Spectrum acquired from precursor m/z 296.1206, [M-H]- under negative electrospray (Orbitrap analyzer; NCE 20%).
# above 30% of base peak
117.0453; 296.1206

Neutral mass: 297.1277. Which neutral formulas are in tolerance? C17H16FN3O (+0.5 ppm), C9H20FN5O3S (+2.7 ppm), C20H15N3 (+4.3 ppm); 12 CHNOPSFCl formulas within 5 ppm. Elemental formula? C17H16FN3O. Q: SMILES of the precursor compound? CC(Cn1ncc2ccccc21)C(=O)Nc1ccc(F)cc1.
